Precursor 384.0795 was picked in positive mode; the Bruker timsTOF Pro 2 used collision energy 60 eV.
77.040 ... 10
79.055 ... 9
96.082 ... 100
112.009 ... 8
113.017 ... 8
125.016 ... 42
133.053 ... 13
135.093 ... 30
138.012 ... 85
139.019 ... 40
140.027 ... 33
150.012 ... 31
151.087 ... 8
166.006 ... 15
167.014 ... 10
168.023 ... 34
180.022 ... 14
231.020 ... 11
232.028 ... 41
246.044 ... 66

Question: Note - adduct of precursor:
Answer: [M+H]+
Question: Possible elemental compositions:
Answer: C13H15FN7O2PS (-1.9 ppm), C9H17F4N5O3S2 (+3.5 ppm), C9H18ClF3N5O4P (-3.9 ppm), C16H18ClN3O4S (+4.1 ppm), C10H14F5N3O7 (-7.7 ppm); 168 CHNOPSFCl formulas within 10 ppm
Question: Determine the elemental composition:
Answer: C16H18ClN3O4S
Question: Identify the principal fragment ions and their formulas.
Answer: 168.023 C6H6N3OS+, 138.012 C5H4N3S+, 125.016 C5H5N2S+
Question: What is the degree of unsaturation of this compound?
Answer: 9
Question: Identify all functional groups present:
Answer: carboxylic acid; aniline nitrogen; sulfonamide; benzene ring; imidazole; aryl chloride
Question: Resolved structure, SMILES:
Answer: CC1CCCc2nc(S(=O)(=O)N(C)c3cc(Cl)ccc3C(=O)O)cn21
